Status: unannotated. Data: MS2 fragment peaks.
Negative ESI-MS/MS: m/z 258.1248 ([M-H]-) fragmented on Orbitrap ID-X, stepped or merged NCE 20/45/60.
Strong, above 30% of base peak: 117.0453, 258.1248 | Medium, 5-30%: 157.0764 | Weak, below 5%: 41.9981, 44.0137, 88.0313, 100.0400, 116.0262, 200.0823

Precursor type [M-H]-; M(neutral) = 258.1248 + 1.0073 = 259.1321 Da.
7 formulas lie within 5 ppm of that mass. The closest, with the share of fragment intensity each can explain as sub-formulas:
C14H17N3O2 0.0 ppm, 100%
C7H17N9S -2.6 ppm, 69%
C11H18FN3O3 -4.4 ppm, 16%
m/z 200.0823 unexplained by C7H17N9S; explained by C14H17N3O2 as C11H10N3O-.
Taking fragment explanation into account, C14H17N3O2 ranks highest (0.0 ppm; RDBE 8).
Peak-by-peak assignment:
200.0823 C11H10N3O-, loss of C3H6O
117.0453 C7H5N2-, loss of C7H11NO2
44.0137 CH2NO-, loss of C13H14N2O
Bond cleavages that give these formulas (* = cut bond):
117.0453 *c1n[nH]c2ccccc12
Our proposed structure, CC1CN(C(=O)c2n[nH]c3ccccc23)CCCO1, matches the formula C14H17N3O2.
